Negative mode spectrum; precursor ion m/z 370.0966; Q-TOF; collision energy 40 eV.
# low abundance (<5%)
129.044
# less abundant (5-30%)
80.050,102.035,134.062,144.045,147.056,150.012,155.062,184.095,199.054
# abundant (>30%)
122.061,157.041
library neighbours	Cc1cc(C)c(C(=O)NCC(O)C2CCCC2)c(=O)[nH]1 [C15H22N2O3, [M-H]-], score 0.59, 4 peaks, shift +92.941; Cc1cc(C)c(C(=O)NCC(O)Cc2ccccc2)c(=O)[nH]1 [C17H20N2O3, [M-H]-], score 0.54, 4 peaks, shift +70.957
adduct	[M-H]-
neutral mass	371.1037
candidate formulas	C19H18ClN3O3 (+0.6 ppm), C13H25NO7S2 (-9.1 ppm), C8H21F3N5O4PS (+9.4 ppm); 113 CHNOPSFCl formulas within 10 ppm
formula	C19H18ClN3O3
precursor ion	C19H17ClN3O3-
smiles	Cc1cc(C)c(CNC(=O)c2c(-c3ccccc3Cl)noc2C)c(=O)[nH]1
